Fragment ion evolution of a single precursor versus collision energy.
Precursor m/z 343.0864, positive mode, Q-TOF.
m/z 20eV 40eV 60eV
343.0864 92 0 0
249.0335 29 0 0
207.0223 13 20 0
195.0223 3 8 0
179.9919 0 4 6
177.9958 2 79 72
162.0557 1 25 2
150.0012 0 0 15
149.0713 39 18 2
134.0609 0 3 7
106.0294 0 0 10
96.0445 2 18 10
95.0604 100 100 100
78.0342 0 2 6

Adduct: [M+H]+
Fragments: 249.0335 C11H9N2O3S+, 207.0223 C9H7N2O2S+, 177.9958 C8H4NO2S+, 150.0012 C7H4NOS+, 149.0713 C8H9N2O+, 95.0604 C5H7N2+
Formula: C16H14N4O3S
Smiles: O=C(CCNC(=O)c1csc(-c2ccoc2)n1)Nc1ccncc1
